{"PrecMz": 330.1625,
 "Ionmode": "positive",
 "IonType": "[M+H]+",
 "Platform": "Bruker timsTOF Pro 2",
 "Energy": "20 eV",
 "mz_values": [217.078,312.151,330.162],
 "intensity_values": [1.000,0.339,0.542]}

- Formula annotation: C18H20FN3O2
- Give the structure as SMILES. c1(-n2ncc(C(=O)N3CC(O)C4(CC4)C3)c2CC)ccc(F)cc1
